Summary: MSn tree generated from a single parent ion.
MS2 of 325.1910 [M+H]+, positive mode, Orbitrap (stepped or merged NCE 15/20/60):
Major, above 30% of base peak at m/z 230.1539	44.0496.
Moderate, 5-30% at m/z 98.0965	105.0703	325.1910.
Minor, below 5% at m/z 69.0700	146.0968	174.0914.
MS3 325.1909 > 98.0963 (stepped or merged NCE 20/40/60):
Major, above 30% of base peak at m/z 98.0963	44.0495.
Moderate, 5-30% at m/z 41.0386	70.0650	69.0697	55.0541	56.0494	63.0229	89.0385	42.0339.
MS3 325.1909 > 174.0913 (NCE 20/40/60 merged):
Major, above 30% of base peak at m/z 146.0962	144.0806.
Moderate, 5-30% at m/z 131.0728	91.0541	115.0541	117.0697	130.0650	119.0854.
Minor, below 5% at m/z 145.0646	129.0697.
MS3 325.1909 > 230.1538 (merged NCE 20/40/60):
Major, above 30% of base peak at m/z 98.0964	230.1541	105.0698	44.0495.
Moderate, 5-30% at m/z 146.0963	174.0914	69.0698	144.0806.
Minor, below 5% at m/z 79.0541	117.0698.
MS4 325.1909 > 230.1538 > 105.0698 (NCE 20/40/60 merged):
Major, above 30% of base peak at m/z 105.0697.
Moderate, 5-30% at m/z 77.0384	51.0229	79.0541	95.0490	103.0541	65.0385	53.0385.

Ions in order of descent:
C20H25N2O2+ -(C14H13NO2)-> C6H12N+
C20H25N2O2+ -(C9H13NO)-> C11H12NO+
C20H25N2O2+ -(C5H5NO)-> C15H20NO+ -(C7H11NO)-> C8H9+
Q: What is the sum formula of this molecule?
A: C20H24N2O2
Q: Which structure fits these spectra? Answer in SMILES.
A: N1(C(=O)Cc2cccc(C)c2)CCCC(COc2ccncc2)C1
